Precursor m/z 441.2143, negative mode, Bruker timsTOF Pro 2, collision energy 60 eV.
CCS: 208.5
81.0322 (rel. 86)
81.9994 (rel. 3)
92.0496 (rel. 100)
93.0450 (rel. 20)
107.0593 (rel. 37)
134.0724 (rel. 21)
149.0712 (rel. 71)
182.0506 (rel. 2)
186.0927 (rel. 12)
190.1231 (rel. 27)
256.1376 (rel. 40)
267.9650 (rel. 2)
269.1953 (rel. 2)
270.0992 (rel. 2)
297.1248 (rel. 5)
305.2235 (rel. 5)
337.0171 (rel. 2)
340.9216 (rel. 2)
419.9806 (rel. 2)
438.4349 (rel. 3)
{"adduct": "[M+HCOO]-", "neutral_mass": "396.2161", "candidate_formulas": "C22H28N4O3 (-0.1 ppm), C18H36O7S (-5.2 ppm), C22H33FO3S (+6.7 ppm); 64 CHNOPSFCl formulas within 10 ppm", "formula": "C22H28N4O3", "precursor_ion": "C23H29N4O5-", "smiles": "Cc1nnc(C23CCC2CCN3C(=O)c2ccc(C(=O)NCC(C)(C)C)cc2)o1"}
